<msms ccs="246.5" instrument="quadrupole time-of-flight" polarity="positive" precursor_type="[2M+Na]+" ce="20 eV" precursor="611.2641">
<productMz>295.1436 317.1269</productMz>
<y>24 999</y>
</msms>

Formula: C18H18N2O2
Precursor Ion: C36H36N4NaO4+
Fragments: 317.1269 C18H18N2NaO2+
